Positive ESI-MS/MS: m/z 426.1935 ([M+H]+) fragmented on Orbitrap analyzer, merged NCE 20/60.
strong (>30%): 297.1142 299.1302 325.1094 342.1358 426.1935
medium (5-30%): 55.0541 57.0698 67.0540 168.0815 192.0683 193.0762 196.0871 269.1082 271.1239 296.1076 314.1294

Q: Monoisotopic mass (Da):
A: 425.1852
Q: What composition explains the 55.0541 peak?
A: C4H7+
Q: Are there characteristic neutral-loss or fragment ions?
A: 57.0698 = butyl cation
Q: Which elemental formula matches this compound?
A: C25H23N5O2
Q: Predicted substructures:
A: amide, benzene ring, pyridine, pyrazole
Q: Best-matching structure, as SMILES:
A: O=C(NC1CCOCC1)c1ccc(-c2cc(-c3cn[nH]c3-c3ccccn3)ccn2)cc1
